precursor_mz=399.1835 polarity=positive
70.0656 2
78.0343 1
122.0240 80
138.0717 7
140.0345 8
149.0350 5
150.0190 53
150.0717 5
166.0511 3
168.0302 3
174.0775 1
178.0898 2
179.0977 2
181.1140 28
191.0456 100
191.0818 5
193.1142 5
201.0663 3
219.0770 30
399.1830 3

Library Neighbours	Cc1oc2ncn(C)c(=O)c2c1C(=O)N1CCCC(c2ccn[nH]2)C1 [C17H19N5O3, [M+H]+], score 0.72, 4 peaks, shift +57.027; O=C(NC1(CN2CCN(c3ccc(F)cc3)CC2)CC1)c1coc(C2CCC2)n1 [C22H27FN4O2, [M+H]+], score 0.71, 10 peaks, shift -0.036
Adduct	[M+H]+
Formula	C21H23FN4O3
Smiles	O=C(O)c1ccc(C(=O)NC2(CN3CCN(c4ccc(F)cc4)CC3)CC2)nc1
Instrument	Bruker timsTOF Pro 2
Collision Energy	40 eV
Ccs	203.3
